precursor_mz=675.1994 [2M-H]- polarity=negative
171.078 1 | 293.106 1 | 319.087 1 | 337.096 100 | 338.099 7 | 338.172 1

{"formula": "C16H19ClN2O4", "fragments": "337.096 C16H18ClN2O4-", "groups": "carboxylic acid; amide; secondary amine; benzene ring; piperidine; aryl chloride", "smiles": "O=C(NCc1cc(Cl)cc2c1OCC2)C1CCC(C(=O)O)NC1", "name": "5-{[(5-chloro-2,3-dihydro-1-benzofuran-7-yl)methyl]carbamoyl}piperidine-2-carboxylic acid", "instrument": "Bruker timsTOF Pro 2", "collision_energy": "40 eV", "ccs": "255.0"}
